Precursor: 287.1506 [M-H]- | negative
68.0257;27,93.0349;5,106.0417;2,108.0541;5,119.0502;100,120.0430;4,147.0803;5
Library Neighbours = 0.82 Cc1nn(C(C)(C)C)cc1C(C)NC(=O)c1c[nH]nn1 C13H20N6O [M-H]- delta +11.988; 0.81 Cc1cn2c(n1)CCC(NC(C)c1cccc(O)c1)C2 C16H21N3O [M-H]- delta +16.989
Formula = C15H20N4O2
Rdbe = 8
Smiles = CC(CCc1ccc(O)cc1)NC(=O)CCn1ccnn1
Name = N-[4-(4-hydroxyphenyl)butan-2-yl]-3-(1H-1,2,3-triazol-1-yl)propanamide
Instrument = Bruker timsTOF Pro 2
Collision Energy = 60 eV
Ccs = 175.9
